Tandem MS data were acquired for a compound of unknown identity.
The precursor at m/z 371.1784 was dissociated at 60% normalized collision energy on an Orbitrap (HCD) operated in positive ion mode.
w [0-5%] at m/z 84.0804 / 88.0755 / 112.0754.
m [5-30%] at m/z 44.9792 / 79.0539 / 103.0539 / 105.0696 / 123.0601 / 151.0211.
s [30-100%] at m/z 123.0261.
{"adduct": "[M+H]+", "formula": "C21H26N2O2S", "smiles": "Cc1cccc(C(CNC(=O)c2sccc2C2CC2)N2CCOCC2)c1"}
